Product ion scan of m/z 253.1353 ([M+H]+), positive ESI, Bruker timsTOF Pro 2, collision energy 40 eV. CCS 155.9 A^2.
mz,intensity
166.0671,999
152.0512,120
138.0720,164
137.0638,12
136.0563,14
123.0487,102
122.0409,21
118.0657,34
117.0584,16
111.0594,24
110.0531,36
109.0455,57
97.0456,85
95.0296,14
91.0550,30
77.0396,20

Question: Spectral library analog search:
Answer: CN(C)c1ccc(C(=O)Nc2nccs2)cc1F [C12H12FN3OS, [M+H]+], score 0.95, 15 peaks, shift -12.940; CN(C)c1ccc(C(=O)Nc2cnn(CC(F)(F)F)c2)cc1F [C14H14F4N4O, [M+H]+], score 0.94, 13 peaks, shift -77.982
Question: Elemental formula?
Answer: C13H17FN2O2
Question: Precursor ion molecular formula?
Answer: C13H18FN2O2+
Question: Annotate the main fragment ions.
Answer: 166.0671 C9H9FNO+; 152.0512 C8H7FNO+; 138.0720 C8H9FN+; 123.0487 C7H6FN+; 109.0455 C7H6F+; 97.0456 C6H6F+
Question: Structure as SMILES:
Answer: CN(C)c1ccc(C(=O)NC2CC(O)C2)c(F)c1
